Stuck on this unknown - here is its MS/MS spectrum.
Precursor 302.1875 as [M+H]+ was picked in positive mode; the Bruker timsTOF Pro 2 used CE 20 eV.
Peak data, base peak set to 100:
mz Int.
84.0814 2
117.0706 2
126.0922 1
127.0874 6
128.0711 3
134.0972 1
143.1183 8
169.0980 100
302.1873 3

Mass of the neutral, [M+H]+ basis: 302.1875 - 1.0073 = 301.1802 Da
10 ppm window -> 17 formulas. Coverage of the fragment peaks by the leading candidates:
C14H24FN3O3 +0.2 ppm, 98%
C17H23N3O2 +4.0 ppm, 100%
C14H27N3O2S -7.2 ppm, 98%
Equal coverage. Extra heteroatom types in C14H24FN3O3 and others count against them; C17H23N3O2 stands (+4.0 ppm, RDBE 8).
Consistent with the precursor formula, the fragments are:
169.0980 C8H13N2O2+, loss of C9H11N
143.1183 C7H15N2O+, loss of C10H9NO
127.0874 C6H11N2O+, loss of C11H13NO
Fragment-to-structure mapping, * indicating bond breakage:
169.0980 *C(=O)N1CCCC(NC(C)=O)C1
143.1183 *N1CCCC(NC(C)=O)C1
Result: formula C17H23N3O2, SMILES CC(=O)NC1CCCN(C(=O)NC2CC2c2ccccc2)C1
